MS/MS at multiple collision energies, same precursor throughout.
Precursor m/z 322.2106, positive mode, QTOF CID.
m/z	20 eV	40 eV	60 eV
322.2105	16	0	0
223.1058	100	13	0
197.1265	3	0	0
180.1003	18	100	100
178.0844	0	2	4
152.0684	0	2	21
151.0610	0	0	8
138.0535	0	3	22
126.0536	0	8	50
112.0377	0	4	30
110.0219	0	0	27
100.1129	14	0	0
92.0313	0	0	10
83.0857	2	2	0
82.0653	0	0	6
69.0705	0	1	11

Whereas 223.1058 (C9H14F3N2O+) is the most intense fragment under gentle conditions, 180.1003 (C8H13F3N+) prevails under harsh ones.
Question: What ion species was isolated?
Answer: [M+H]+
Question: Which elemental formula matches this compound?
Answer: C15H26F3N3O
Question: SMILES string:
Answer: CC1(CNC(=O)NCC2CCN(CC(F)(F)F)CC2)CCC1
